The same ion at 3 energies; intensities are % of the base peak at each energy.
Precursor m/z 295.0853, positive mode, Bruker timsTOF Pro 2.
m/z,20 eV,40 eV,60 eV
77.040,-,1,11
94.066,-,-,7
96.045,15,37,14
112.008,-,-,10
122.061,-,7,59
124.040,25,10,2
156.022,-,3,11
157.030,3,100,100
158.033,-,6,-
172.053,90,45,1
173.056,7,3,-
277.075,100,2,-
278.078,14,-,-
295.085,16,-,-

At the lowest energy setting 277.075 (C14H14ClN2O2+) is the base peak; at the highest, 157.030 (C10H5O2+) is.
How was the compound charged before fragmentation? [M+H]+. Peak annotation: 277.075 C14H14ClN2O2+; 172.053 C8H11ClNO+; 157.030 C10H5O2+; 156.022 C7H7ClNO+; 124.040 C6H6NO2+; 122.061 C7H8NO+; 96.045 C5H6NO+; 77.040 C6H5+. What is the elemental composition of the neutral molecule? C14H15ClN2O3. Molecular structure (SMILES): COc1cc(Cl)c(C)cc1NC(=O)Cc1cc(C)on1. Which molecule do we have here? N-(4-chloro-2-methoxy-5-methylphenyl)-2-(5-methyl-1,2-oxazol-3-yl)acetamide.
